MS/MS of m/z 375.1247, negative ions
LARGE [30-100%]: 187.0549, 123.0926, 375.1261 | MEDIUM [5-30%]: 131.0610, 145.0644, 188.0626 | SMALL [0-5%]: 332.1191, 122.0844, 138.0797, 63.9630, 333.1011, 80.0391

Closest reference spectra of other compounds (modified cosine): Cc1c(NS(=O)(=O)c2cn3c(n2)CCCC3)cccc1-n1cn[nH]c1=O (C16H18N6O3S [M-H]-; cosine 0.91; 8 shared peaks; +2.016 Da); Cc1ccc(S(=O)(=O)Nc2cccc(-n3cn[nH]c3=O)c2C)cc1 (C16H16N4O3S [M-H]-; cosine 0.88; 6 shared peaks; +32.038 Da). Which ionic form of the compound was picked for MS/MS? [M-H]-. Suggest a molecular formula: C16H20N6O3S. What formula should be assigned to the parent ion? C16H19N6O3S-. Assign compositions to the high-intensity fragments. 187.0549 C7H11N2O2S-; 123.0926 C7H11N2-. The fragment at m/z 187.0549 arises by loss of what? C9H8N4O. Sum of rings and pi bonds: 10. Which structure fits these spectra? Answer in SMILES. Cc1c(NS(=O)(=O)c2cn(CC(C)C)cn2)cccc1-n1cn[nH]c1=O. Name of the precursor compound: N-[2-methyl-3-(5-oxo-4,5-dihydro-1H-1,2,4-triazol-4-yl)phenyl]-1-(2-methylpropyl)-1H-imidazole-4-sulfonamide. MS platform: Bruker timsTOF Pro 2. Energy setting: 40 eV. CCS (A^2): 189.6.
